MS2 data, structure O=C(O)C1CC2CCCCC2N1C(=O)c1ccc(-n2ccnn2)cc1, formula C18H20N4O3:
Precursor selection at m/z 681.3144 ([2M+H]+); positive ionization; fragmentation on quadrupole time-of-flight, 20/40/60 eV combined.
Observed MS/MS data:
124.113 <3> (C8H14N+) | 144.045 <16> (C9H6NO+) | 172.051 <8> (C9H6N3O+) | 295.155 <4> (C17H19N4O+) | 297.171 <4> (C17H21N4O+) | 341.162 <100> (C18H21N4O3+)
CCS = 257.1
